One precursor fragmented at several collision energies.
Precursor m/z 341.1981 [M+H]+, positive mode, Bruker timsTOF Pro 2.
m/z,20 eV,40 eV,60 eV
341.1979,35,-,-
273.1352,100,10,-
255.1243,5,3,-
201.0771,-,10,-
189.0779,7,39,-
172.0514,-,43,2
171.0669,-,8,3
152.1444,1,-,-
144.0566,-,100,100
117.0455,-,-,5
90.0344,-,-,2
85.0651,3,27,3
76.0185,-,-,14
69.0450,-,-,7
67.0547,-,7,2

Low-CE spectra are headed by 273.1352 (C14H17N4O2+); high-CE spectra are headed by 144.0566 (C8H6N3+).
1. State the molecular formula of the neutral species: C19H24N4O2
2. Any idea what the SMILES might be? n1(-c2ccnc(C(=O)N(CC3CCCO3)C3CCCC3)c2)cccn1
